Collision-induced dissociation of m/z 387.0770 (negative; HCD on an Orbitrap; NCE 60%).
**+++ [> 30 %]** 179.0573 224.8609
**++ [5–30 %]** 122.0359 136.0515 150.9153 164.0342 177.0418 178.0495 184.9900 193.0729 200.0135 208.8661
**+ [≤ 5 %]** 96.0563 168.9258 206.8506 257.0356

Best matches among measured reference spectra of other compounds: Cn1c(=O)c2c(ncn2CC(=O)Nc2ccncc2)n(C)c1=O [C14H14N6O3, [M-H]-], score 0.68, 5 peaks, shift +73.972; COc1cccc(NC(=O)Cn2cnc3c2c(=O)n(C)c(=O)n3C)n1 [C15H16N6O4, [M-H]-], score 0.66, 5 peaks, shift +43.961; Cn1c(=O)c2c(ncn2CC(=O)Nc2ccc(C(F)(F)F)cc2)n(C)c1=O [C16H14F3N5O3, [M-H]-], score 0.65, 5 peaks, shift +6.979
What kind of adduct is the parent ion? [M-H]-
Q: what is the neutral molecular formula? C17H16N4O5S
Fragment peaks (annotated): 193.0729 C8H9N4O2-; 179.0573 C7H7N4O2-; 178.0495 C7H6N4O2-; 177.0418 C7H5N4O2-
Structural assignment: Cn1c(=O)c2c(nc(S(C)(=O)=O)n2C)n(CC#Cc2cccc(O)c2)c1=O
